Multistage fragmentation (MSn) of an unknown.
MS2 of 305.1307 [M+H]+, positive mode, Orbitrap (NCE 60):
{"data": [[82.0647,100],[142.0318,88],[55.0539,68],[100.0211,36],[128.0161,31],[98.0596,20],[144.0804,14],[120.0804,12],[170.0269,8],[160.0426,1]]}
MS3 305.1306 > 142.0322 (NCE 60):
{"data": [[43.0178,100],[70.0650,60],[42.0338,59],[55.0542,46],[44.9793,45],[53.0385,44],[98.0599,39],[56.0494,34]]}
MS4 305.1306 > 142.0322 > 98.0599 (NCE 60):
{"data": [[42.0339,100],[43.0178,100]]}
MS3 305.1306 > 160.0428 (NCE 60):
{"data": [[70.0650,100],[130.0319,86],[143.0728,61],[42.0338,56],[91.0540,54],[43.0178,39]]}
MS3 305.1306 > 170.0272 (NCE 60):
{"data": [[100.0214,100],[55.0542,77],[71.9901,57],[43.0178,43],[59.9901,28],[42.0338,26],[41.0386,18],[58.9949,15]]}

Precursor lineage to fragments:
C16H21N2O2S+ -(C10H13NO)-> C6H8NOS+ -(CS)-> C5H8NO+
C16H21N2O2S+ -(C9H13N)-> C7H8NO2S+
Write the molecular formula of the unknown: C16H20N2O2S. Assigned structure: CCc1cccc(C)c1NC(=O)CSc1nc(C)c(C)o1.
